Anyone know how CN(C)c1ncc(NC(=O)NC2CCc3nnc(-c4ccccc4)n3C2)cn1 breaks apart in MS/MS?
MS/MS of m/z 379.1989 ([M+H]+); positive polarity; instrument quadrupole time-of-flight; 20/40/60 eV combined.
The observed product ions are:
104.0498 / 0.06
139.0986 / 0.05
150.0540 / 0.04
159.0798 / 0.05
165.0780 / 0.27
172.0873 / 0.04
198.1033 / 0.21
215.1300 / 0.08
241.1097 / 0.49
379.2003 / 1.00
